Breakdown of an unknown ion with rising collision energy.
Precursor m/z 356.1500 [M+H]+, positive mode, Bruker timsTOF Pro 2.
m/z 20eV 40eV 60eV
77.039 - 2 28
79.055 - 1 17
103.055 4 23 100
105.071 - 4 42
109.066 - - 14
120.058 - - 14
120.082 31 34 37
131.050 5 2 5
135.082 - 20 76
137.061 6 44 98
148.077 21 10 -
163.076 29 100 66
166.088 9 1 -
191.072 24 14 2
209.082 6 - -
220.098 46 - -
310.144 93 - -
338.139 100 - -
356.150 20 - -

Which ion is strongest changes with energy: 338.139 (C20H20NO4+) at the low end, 103.055 (C8H7+) at the high end.
Question: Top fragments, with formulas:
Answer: 338.139 C20H20NO4+; 310.144 C19H20NO3+; 220.098 C12H14NO3+; 191.072 C11H11O3+; 163.076 C10H11O2+; 148.077 C9H10NO+; 137.061 C8H9O2+; 135.082 C9H11O+
Question: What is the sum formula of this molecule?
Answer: C20H21NO5
Question: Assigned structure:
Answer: c12ccc(OC)cc1OCC(C(=O)NCC(C(=O)O)c1ccccc1)C2
